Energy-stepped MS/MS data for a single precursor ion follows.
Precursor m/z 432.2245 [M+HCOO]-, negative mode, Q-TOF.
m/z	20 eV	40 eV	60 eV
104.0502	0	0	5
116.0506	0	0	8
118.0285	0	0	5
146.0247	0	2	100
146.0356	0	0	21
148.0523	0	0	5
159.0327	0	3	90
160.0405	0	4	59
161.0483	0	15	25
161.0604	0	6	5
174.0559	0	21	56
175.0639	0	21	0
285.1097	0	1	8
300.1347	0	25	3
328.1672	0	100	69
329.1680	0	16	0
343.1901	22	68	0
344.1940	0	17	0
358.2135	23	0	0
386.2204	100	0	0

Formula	C20H29N5O3
Smiles	COc1ccc(-c2cn(CC(=O)NC3CCN(C(C)C)CC3)nn2)cc1OC
Name	2-[4-(3,4-dimethoxyphenyl)-1H-1,2,3-triazol-1-yl]-N-[1-(propan-2-yl)piperidin-4-yl]acetamide
